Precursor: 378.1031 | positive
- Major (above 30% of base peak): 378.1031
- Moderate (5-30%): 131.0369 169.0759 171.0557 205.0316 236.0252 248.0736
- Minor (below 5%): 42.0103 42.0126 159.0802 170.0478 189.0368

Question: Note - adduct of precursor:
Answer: [M+H]+
Question: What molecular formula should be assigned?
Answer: C18H20ClN3O2S
Question: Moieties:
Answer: sulfonamide, benzene ring, pyrazole, aryl chloride
Question: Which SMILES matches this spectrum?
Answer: Cc1ccc2cc(S(=O)(=O)NCCn3nc(C)c(Cl)c3C)ccc2c1
Question: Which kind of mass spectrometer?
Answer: Orbitrap ID-X
Question: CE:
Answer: NCE 20%
